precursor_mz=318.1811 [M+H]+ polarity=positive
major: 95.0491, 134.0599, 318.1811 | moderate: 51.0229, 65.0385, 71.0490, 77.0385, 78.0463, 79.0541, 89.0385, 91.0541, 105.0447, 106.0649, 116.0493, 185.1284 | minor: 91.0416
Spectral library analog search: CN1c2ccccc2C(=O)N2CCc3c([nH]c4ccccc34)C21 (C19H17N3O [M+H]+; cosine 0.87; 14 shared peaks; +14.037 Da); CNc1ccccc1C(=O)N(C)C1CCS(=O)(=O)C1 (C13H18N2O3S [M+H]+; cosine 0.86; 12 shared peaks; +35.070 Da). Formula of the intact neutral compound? C17H23N3O3. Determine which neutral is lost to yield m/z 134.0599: C9H16N2O2. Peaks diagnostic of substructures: 77.0385 = phenyl. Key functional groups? amide, aniline nitrogen, benzene ring, piperazine. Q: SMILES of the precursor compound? N1(C(=O)c2ccccc2NC)CCN(C(=O)C2CCCO2)CC1. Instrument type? Orbitrap ID-X, MSn scans merged into one pseudo-MS2. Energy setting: NCE 15/20/30/40/60 merged.
